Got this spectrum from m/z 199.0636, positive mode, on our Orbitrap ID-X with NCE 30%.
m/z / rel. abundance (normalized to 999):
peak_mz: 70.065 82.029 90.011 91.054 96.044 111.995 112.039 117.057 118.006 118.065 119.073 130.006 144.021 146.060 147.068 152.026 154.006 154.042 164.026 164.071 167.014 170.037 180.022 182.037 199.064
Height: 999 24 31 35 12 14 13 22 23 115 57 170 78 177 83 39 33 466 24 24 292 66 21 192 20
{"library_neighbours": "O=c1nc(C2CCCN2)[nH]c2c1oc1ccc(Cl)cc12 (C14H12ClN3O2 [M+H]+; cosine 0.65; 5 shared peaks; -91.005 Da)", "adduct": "[M+H]+", "neutral_mass": "198.0560", "formula": "C9H11ClN2O", "fragments": "182.037 C9H9ClNO+; 167.014 C8H6ClNO+; 154.042 C8H9ClN+; 146.060 C9H8NO+; 70.065 C4H8N+", "neutral_losses": "H3N (ammonia) to 182.037", "class": "Ethers", "smiles": "Clc1ccc(OCC2CCN2)cn1", "name": "Tebanicline"}
